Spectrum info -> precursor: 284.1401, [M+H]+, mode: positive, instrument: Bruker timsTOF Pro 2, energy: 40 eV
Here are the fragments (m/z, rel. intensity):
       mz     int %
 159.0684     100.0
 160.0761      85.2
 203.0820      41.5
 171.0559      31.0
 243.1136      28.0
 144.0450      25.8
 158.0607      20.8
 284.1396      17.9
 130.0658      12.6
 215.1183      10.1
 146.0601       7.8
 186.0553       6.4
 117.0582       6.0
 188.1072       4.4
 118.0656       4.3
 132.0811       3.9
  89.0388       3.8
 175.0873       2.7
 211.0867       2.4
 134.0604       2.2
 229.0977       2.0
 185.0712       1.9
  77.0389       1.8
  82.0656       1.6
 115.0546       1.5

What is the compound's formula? C16H17N3O2
Suggested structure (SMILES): c12ccccc1n(C)c(C(=O)NC(CC)CC#N)cc2=O
